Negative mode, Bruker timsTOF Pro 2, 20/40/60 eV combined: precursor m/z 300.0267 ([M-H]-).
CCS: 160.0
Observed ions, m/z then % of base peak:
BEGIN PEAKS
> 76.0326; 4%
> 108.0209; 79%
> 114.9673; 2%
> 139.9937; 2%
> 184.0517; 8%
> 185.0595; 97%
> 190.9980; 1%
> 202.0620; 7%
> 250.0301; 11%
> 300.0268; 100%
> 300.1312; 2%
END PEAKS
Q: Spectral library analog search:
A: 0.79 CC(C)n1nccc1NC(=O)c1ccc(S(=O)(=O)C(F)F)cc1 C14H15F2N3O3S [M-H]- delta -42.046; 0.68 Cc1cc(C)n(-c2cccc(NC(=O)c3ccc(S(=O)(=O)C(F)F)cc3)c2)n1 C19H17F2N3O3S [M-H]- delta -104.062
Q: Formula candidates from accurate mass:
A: C11H9F2N3O3S (+2.4 ppm), C10H14ClF2NO3S (-3.7 ppm), C15H12NO2PS (+4.5 ppm), C8H8ClF4N5O (-4.6 ppm); 59 CHNOPSFCl formulas within 10 ppm
Q: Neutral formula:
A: C11H9F2N3O3S
Q: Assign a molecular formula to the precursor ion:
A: C11H8F2N3O3S-
Q: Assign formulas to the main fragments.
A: 250.0301 C10H8N3O3S-, 185.0595 C10H7N3O-, 184.0517 C10H6N3O-
Q: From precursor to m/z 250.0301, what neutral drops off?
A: CF2
Q: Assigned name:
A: 4-difluoromethanesulfonyl-N-(1H-pyrazol-3-yl)benzamide
Q: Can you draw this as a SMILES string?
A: O=C(Nc1cc[nH]n1)c1ccc(S(=O)(=O)C(F)F)cc1
